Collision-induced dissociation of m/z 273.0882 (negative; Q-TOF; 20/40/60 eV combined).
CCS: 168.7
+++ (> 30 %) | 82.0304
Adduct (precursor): [M-H]-
What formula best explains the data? C14H14N2O4
Key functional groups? carboxylic acid; amide; benzene ring
Tentative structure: Cc1cc(C(=O)NC(CC(=O)O)c2ccccc2)no1
